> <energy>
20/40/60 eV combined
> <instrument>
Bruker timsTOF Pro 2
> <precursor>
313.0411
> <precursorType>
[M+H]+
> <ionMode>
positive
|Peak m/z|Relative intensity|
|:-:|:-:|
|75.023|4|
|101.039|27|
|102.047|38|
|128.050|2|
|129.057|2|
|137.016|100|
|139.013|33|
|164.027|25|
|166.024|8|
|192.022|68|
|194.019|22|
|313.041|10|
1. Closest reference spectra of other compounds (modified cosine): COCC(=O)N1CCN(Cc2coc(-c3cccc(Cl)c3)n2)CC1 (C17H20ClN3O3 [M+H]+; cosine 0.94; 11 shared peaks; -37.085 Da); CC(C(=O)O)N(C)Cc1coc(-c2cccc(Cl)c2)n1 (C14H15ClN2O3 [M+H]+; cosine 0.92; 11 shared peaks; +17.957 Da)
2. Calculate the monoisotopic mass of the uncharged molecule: 312.0335
3. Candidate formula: C13H13ClN2O3S
4. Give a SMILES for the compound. O=S1(=O)CCCN1Cc1coc(-c2cccc(Cl)c2)n1
